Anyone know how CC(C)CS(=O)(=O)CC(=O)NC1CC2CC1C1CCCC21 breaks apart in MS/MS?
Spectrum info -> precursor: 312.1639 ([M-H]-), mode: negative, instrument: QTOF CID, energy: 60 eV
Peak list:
High, 30-100%	78.987 [CH3O2S-]
Mid, 5-30%	63.963 [O2S-]	77.978 [CH2O2S-]	93.002 [C2H5O2S-]
